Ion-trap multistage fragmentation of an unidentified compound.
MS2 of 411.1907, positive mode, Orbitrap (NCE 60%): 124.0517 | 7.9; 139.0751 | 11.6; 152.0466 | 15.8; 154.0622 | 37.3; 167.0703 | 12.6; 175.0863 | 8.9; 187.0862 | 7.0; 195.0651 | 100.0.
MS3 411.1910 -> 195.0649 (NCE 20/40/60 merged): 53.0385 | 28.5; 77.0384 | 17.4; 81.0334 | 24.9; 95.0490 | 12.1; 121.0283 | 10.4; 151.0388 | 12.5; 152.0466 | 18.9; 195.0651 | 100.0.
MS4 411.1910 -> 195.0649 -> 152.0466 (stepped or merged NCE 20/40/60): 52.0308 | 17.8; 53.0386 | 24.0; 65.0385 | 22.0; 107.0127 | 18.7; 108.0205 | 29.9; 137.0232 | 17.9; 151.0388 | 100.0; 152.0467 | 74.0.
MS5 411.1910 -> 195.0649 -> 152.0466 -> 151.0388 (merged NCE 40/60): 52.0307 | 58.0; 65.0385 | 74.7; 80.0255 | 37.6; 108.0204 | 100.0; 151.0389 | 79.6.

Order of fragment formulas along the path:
C23H27N2O5+ -(C13H16N2O)-> C10H11O4+ -(C2H3O)-> C8H8O3+ -(H)-> C8H7O3+
Adduct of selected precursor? [M+H]+. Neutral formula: C23H26N2O5. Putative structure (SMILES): C1CC1C(=O)N1CCCc2ccc(NC(=O)c3cc(OC)c(OC)c(OC)c3)cc21.
